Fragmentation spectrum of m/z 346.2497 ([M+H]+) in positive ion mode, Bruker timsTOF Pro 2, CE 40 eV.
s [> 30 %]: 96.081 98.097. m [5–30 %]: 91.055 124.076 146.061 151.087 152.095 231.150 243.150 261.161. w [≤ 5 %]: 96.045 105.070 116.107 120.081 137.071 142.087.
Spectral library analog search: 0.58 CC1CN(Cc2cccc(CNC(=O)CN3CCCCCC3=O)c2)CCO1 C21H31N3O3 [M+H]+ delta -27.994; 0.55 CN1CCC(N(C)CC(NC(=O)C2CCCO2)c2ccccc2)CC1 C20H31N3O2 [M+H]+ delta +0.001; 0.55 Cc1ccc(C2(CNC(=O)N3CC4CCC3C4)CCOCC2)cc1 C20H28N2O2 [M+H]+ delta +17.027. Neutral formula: C20H31N3O2. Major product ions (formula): 152.095 C8H12N2O+, 124.076 C7H10NO+, 98.097 C6H12N+, 96.081 C6H10N+, 91.055 C7H7+. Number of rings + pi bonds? 7. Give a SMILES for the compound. CC1(O)CCCN(C(=O)NCc2ccc(CN3CCCCC3)cc2)C1.
